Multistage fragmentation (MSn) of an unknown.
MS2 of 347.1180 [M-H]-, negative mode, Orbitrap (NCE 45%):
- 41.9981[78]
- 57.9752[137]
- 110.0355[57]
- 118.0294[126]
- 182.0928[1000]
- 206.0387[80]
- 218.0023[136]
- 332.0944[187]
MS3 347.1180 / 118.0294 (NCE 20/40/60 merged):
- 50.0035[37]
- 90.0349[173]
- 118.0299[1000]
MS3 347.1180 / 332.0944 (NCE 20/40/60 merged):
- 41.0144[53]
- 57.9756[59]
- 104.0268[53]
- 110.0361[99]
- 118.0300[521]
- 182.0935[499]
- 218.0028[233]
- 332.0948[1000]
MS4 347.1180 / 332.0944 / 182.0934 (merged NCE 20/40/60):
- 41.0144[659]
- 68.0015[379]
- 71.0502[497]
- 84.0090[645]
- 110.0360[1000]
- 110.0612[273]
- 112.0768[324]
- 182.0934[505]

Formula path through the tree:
C16H19N4O3S-, minus CH3 gives C15H16N4O3S-
FORMULA: C16H20N4O3S
SMILES: COc1ccc(-c2nnc(NC(=O)N3CC(O)C(C)(C)C3)s2)cc1
